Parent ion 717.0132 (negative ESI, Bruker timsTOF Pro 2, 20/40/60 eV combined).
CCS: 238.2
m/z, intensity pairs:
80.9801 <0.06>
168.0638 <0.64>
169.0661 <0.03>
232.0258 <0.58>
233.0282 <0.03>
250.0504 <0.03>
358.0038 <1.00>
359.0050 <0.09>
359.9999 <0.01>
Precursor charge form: [2M-H]-
What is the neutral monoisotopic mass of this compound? 359.0098
What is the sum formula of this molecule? C14H11F2NO4S2
Q: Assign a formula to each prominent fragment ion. 80.9801 C4HS-
What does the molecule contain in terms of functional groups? carboxylic acid; aniline nitrogen; sulfonamide; benzene ring; thiophene; aryl fluoride
Q: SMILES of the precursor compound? O=C(O)c1csc(S(=O)(=O)N2CCCc3cc(F)c(F)cc32)c1
